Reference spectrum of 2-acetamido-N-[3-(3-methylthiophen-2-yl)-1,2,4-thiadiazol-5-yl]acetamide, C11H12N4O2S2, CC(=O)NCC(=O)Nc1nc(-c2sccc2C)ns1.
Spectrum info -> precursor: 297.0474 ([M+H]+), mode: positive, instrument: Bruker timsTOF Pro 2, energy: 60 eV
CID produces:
+++ over 30% at m/z 123.014,122.006,124.022,97.011.
++ 5 to 30% at m/z 155.994,75.002,112.022,198.016,128.983,140.983,85.011,96.003,80.049.
+ up to 5% at m/z 166.044,114.012.
